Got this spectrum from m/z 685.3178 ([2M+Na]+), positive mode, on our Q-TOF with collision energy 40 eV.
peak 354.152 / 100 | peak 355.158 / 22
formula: C16H21N5O3
precursor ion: C32H42N10NaO6+
